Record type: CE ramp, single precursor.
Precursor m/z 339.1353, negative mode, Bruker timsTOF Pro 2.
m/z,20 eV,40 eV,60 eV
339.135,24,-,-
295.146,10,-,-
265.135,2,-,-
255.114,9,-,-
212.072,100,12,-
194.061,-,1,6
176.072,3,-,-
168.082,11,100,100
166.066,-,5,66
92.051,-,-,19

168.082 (C12H10N-) becomes the base peak at high energy, while 212.072 (C13H10NO2-) holds that role at low energy.
Q: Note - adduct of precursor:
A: [M-H]-
Q: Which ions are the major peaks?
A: 295.146 C18H19N2O2-; 212.072 C13H10NO2-; 168.082 C12H10N-; 166.066 C12H8N-; 92.051 C6H6N-
Q: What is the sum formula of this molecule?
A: C19H20N2O4
Q: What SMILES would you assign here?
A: OC(=O)CC1CN(C(=O)c2ccccc2Nc2ccccc2)CCO1
